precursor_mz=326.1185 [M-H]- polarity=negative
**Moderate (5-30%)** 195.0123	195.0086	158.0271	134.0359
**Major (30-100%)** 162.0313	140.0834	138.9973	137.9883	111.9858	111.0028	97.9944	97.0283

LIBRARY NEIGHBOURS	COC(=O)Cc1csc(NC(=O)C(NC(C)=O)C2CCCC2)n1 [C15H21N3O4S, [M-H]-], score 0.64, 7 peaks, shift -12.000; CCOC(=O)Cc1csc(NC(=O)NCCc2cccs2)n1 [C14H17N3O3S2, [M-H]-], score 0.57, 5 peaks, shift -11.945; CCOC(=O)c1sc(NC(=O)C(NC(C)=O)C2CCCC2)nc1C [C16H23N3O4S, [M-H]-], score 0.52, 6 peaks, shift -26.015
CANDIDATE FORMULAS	C14H21N3O4S (+1.5 ppm), C14H21F4NOS (-6.8 ppm), C11H25N3O4S2 (-8.8 ppm); 50 CHNOPSFCl formulas within 10 ppm
FORMULA	C14H21N3O4S
PRECURSOR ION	C14H20N3O4S-
SMILES	s1cc(CC(=O)OCC)nc1NC(=O)C(NC(C)=O)C(C)C
INSTRUMENT	Bruker timsTOF Pro 2
COLLISION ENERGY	60 eV
CCS	183.0
